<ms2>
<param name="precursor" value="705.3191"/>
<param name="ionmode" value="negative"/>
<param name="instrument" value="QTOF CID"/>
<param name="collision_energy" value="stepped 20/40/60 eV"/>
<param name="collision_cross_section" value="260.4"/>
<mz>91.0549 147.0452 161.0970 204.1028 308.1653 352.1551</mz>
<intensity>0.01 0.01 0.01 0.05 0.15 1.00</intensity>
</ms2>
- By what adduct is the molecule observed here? [2M-H]-
- Which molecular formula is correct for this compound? C21H23NO4
- What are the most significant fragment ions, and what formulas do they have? 352.1551 C21H22NO4-, 308.1653 C20H22NO2-, 204.1028 C12H14NO2-
- RDBE: 11
- Notes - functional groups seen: carboxylic acid, amide, benzene ring
- Which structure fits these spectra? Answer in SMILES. O=C(NC(Cc1ccccc1)C(=O)O)c1cccc(OC2CCCC2)c1
